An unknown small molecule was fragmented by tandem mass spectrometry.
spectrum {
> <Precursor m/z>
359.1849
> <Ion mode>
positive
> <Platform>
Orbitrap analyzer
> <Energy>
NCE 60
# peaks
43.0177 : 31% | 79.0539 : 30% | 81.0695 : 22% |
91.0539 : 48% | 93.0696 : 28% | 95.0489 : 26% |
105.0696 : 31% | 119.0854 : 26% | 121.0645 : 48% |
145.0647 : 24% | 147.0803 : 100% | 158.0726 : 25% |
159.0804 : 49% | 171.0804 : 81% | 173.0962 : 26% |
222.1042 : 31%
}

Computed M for [M+H]+: 359.1849 - 1.0073 = 358.1776
5 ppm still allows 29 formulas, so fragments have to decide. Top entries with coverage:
C21H26O5 -1.1 ppm, 100%
C22H27FOS +2.7 ppm, 100%
C22H22N4O -4.9 ppm, 100%
Rather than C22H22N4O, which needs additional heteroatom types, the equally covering C21H26O5 is selected (-1.1 ppm, RDBE 9).
Identify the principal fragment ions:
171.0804 C12H11O+, loss of C9H16O4
159.0804 C11H11O+, loss of C10H16O4
147.0803 C10H11O+, loss of C11H16O4
121.0645 C8H9O+, loss of C13H18O4
91.0539 C7H7+, loss of C14H20O5
Chemical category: Lipids and lipid-like molecules > Steroids and steroid derivatives > Hydroxysteroids
On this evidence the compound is prednisone (C21H26O5), SMILES CC12C=CC(=O)C=C1CCC1C2C(=O)CC2(C)C1CCC2(O)C(=O)CO.
